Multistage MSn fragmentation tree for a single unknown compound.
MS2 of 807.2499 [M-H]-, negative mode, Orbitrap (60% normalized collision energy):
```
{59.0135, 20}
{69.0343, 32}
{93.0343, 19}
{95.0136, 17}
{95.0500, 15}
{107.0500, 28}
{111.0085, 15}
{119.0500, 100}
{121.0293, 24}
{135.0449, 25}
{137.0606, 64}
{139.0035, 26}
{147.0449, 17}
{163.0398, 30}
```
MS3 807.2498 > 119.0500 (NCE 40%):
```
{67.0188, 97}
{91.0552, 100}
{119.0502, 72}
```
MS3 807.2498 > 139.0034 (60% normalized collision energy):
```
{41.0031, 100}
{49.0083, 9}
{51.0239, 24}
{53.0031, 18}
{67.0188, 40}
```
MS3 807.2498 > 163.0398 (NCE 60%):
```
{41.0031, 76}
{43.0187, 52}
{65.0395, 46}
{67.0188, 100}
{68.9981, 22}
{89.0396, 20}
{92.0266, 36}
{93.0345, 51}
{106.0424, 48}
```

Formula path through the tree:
C41H43O17- -(C33H36O16)-> C8H7O-
C41H43O17- -(C35H40O13)-> C6H3O4-
C41H43O17- -(C32H36O14)-> C9H7O3-
formula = C41H44O17
class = Prenol lipids / Terpene glycosides
smiles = O=C(C=Cc1ccccc1)OCC=C1C(OC2OC(CO)C(O)C(O)C2O)OC=C(C(=O)OCCc2ccc(O)c(O)c2)C1CC(=O)OCCc1ccc(O)c(O)c1
